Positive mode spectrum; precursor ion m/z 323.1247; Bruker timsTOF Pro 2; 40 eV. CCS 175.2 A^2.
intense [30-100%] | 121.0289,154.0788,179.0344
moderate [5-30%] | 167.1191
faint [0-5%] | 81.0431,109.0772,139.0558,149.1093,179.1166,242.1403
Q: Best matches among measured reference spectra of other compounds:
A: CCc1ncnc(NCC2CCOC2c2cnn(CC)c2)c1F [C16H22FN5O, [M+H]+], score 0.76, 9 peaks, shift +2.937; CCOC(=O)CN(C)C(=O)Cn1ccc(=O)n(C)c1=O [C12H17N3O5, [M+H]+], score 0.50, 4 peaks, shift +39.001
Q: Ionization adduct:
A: [M+H]+
Q: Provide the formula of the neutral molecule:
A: C15H18N2O6
Q: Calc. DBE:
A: 8
Q: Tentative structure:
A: CNC(=O)C1CN(C(=O)c2ccc(OCC(=O)O)cc2)CCO1
